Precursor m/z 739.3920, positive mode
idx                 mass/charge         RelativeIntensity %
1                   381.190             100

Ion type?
[2M+Na]+
So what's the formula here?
C19H26N4O3
Key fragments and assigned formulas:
381.190 C19H26N4NaO3+
Unsaturation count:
9
Instrument:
Bruker timsTOF Pro 2
Energy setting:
20 eV
Collision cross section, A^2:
271.5
